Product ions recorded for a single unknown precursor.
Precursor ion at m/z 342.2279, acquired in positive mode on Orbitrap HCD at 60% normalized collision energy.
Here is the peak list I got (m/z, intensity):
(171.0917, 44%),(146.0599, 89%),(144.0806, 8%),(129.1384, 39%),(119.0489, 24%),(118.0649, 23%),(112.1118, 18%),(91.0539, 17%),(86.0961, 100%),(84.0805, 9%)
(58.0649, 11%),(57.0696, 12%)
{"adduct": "[M+H]+", "formula": "C19H27N5O", "smiles": "CC1(C)CN(C(=O)NCc2ccccc2Cn2cccn2)CCCN1"}
